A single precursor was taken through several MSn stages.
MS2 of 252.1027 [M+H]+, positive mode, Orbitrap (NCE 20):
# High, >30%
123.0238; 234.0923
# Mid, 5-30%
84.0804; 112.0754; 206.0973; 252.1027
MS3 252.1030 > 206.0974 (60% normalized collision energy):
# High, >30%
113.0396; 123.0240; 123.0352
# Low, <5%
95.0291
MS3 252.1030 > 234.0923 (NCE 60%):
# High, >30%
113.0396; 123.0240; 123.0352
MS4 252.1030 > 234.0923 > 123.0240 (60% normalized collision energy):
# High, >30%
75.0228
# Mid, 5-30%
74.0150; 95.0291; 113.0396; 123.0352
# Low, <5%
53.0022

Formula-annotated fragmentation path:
C13H15FNO3+ -(CH2O2)-> C12H13FNO+
C13H15FNO3+ -(H2O)-> C13H13FNO2+ -(C6H9NO)-> C7H4FO+
1. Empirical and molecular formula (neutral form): C13H14FNO3
2. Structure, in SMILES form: O=C(O)C1CCCN(C(=O)c2ccc(F)cc2)C1
3. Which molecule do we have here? 1-(4-fluorobenzoyl)piperidine-3-carboxylic Acid
